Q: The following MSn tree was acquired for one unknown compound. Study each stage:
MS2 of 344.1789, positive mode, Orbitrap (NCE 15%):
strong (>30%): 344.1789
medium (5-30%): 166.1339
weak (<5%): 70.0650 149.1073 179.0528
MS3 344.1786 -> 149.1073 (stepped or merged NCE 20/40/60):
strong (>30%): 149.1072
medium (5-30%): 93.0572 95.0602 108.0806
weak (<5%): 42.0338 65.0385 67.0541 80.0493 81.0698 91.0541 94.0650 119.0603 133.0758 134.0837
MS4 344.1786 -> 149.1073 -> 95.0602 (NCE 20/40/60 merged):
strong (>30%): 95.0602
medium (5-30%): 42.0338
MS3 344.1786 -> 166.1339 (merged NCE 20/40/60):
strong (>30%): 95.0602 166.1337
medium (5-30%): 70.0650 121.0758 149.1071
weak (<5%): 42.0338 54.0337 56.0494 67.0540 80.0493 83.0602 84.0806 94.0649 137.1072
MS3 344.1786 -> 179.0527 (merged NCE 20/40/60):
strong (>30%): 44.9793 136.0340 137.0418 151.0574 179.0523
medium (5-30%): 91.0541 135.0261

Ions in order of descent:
C19H26N3OS+ -(C10H13NOS)-> C9H13N2+ -(C4H6)-> C5H7N2+
C19H26N3OS+ -(C10H10OS)-> C9H16N3+
C19H26N3OS+ -(C9H15N3)-> C10H11OS+
Adduct: [M+H]+
Formula: C19H25N3OS
Smiles: c1c(C2CCCN(C(=O)CCc3ccc(SC)cc3)C2)cnn1C
